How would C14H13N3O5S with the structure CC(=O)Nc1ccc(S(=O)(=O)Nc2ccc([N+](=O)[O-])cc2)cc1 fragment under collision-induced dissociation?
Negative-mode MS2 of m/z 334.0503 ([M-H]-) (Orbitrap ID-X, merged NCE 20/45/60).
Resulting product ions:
45.9931 4 NO2-; 107.0373 4 C6H5NO-; 133.0531 7 C8H7NO-; 134.0609 9 C8H8NO-; 136.0276 21 C6H4N2O2-; 137.0354 17 C6H5N2O2-; 149.0480 5; 180.0689 2; 197.0715 3; 198.0225 5 C8H8NO3S-; 227.0694 8; 270.0875 8; 334.0485 100 C14H12N3O5S-
